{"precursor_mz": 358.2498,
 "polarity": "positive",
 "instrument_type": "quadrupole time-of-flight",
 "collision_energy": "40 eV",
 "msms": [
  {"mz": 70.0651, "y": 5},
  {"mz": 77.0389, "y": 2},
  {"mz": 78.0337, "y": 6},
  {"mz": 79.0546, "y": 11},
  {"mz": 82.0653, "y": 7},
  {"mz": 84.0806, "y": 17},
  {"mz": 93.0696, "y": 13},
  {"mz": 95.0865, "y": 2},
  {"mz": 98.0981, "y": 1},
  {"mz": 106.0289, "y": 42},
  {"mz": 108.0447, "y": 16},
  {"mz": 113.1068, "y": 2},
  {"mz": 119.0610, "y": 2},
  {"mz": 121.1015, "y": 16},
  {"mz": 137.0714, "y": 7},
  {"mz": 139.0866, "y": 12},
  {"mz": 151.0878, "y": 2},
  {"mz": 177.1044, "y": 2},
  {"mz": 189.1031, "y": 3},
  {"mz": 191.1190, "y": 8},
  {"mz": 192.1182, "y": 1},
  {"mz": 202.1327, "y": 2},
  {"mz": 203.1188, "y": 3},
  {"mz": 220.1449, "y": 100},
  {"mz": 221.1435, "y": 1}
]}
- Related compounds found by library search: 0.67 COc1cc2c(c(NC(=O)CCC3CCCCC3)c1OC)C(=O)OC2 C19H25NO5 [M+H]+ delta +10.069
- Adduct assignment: [M+H]+
- Formula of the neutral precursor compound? C21H31N3O2
- Assigned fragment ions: 220.1449 C12H18N3O+; 121.1015 C9H13+; 108.0447 C6H6NO+; 106.0289 C6H4NO+; 84.0806 C5H10N+
- Molecular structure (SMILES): CN(CC1CCN(C(=O)CCCC2CCCC2)C1)C(=O)c1cccnc1
